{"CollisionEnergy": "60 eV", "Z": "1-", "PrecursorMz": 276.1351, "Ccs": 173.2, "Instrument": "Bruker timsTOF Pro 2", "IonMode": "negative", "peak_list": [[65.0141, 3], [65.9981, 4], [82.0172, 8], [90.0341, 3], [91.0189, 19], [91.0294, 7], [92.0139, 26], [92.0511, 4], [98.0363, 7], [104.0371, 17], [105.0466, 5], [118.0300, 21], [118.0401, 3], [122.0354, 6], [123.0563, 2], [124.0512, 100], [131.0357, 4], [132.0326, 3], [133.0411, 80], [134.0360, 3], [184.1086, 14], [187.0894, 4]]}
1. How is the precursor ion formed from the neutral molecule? [M-H]-
2. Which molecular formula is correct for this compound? C14H19N3O3
3. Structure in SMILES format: COCC(CC)NCc1nc(-c2cccc(O)c2)no1
4. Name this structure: 3-(5-{[(1-methoxybutan-2-yl)amino]methyl}-1,2,4-oxadiazol-3-yl)phenol
